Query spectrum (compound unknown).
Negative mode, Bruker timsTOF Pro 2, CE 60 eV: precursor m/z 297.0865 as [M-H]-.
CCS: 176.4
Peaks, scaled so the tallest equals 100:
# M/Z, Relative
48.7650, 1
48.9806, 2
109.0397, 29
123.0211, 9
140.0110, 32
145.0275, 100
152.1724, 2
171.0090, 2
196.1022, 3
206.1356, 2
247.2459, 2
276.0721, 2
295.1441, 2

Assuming [M-H]-, what neutral mass results? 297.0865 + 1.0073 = 298.0938 Da.
formula_candidates=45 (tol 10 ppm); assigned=C14H13F3N2O2; error=+2.9 ppm; rdbe=8
Breaking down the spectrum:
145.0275 C7H4F3-, loss of C7H8N2O2
123.0211 C5H3N2O2-, loss of C9H9F3
109.0397 C5H5N2O-, loss of C9H7F3O
Portions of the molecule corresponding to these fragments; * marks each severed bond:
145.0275 *c1ccc(C(F)(F)F)cc1
Solution: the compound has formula C14H13F3N2O2 and SMILES Cc1noc(C)c1C(=O)NCc1ccc(C(F)(F)F)cc1.
